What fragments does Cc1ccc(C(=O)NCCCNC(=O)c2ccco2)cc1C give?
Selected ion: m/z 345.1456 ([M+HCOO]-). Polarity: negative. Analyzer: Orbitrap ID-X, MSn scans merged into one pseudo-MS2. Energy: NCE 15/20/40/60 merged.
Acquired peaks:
41.0031 4 C2HO-
41.9983 82 CNO-
44.9977 100
49.0082 4 C4H-
67.0188 33 C4H3O-
231.1135 25 C13H15N2O2-
299.1398 92 C17H19N2O3-
